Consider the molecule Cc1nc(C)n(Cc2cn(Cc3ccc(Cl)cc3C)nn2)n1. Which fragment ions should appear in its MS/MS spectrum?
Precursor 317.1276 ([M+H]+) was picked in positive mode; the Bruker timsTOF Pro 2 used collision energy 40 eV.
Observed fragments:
- 98.072 | 100 <C4H8N3+>,
- 129.070 | 5,
- 130.078 | 5,
- 139.032 | 54 <C8H8Cl+>,
- 156.081 | 8,
- 157.089 | 14,
- 191.050 | 11,
- 192.058 | 5
